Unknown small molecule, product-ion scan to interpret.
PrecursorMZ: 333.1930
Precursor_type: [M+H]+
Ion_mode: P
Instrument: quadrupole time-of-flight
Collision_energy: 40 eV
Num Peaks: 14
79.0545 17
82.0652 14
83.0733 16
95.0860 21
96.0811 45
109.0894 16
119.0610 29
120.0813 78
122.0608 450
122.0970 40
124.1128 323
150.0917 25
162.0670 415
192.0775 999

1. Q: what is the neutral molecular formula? C17H24N4O3
2. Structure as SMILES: O=C(NCc1ncc2c(n1)CCOC2)N1CCCC(O)(C2CC2)C1
